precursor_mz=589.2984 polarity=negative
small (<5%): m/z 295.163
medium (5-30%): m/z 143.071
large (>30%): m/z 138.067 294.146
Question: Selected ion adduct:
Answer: [2M-H]-
Question: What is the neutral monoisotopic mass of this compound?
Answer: 295.1532
Question: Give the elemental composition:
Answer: C14H21N3O4
Question: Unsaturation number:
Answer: 6
Question: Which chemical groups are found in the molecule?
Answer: carboxylic acid, amide, pyrazole
Question: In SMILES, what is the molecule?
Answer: CCn1cc(C(=O)NCC(C(=O)O)C2CCOCC2)cn1
Question: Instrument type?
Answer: Bruker timsTOF Pro 2
Question: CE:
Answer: 60 eV
Question: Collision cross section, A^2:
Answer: 230.9
